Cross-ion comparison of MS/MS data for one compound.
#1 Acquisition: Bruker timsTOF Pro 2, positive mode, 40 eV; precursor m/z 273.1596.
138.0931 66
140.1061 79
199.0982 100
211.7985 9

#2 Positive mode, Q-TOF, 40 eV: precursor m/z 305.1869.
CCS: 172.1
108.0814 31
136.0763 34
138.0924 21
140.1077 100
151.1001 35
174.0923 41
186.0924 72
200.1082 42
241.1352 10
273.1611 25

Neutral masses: 304.1785 from 273.1596 as [M+H-CH3OH]+; 304.1796 from 305.1869 as [M+H]+.
FORMULA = C17H24N2O3
FRAGMENTS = from the [M+H-CH3OH]+ precursor, 199.0982 C13H13NO+; 140.1061 C8H14NO+
SMILES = COC(CN1CCC(c2nc3cccc(C)c3o2)CC1)OC
